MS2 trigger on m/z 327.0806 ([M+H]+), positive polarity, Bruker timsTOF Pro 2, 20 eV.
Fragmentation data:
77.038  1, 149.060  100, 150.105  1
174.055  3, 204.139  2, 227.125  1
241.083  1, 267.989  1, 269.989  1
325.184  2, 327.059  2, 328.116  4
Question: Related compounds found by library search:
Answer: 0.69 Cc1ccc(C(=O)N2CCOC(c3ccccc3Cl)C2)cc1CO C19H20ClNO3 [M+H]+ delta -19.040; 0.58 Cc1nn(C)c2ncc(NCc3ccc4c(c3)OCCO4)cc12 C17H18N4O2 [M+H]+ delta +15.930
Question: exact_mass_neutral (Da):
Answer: 326.0737
Question: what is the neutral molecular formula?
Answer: C14H15FN2O4S
Question: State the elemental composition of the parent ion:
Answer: C14H16FN2O4S+
Question: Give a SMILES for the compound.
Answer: N#Cc1cc(F)ccc1CS(=O)(=O)N1CCCCC1C(=O)O
